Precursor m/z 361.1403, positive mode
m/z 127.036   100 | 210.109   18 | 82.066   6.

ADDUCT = [M+H]+
NEUTRAL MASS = 360.1319
FORMULA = C16H22F2N2O3S
FRAGMENTS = 210.109 C12H14F2N+, 127.036 C7H5F2+, 82.066 C5H8N+
SMILES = C(C(=O)NC1CCN(Cc2ccc(F)c(F)c2)CC1)S(=O)(=O)CC
INSTRUMENT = Bruker timsTOF Pro 2
COLLISION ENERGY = 40 eV
CCS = 178.3
